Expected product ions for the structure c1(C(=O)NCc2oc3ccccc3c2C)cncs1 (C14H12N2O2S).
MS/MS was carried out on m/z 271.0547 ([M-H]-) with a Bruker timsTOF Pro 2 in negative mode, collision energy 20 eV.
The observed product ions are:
83.9900,100
131.0493,26
186.0551,44
271.0542,15
